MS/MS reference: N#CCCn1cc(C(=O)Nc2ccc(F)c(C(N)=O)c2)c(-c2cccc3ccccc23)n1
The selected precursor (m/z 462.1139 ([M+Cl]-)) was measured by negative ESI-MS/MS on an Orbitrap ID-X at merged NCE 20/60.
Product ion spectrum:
mass <- c(41.9981, 89.0240, 153.0470, 193.0772, 373.1102, 426.1371)
intensity <- c(59, 667, 54, 999, 314, 380)
ann <- c("CNO-", NA, "C7H6FN2O-", "C13H9N2-", "C21H14FN4O2-", "C24H17FN5O2-")
